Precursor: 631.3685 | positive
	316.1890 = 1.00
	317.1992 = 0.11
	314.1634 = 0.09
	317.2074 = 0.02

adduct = [2M+H]+
formula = C15H21N7O
precursor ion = C30H43N14O2+
fragments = 316.1890 C15H22N7O+
groups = amide; tertiary amine; pyrazole
smiles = c12nnc(C)n1CC(C(=O)Nc1cc(C3CC3)n(C)n1)N(C)C2
instrument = Bruker timsTOF Pro 2
collision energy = 20 eV
ccs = 255.7
